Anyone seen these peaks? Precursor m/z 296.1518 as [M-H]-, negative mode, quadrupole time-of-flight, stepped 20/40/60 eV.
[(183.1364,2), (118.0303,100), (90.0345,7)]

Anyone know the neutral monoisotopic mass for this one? 297.1590
Formula: C16H19N5O
Determine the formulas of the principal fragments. 118.0303 C7H4NO-; 90.0345 C6H4N-
Please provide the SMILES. N#Cc1ccccc1OCCN1CCCCC1c1nc[nH]n1
